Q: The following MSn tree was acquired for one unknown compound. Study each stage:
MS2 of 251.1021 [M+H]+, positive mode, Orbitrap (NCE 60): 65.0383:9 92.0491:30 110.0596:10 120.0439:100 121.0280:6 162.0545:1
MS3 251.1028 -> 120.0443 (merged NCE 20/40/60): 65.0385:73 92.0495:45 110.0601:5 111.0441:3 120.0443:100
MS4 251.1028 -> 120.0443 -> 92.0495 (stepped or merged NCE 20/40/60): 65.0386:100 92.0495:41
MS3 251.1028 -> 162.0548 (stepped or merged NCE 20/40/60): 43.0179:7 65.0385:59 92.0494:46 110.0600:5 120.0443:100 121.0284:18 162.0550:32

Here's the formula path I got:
C12H15N2O4+ -(C5H9NO3)-> C7H6NO+ -(CO)-> C6H6N+
C12H15N2O4+ -(C3H7NO2)-> C9H8NO2+
Formula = C12H14N2O4
Smiles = CC(=O)Nc1ccc(C(=O)N(C)CC(=O)O)cc1
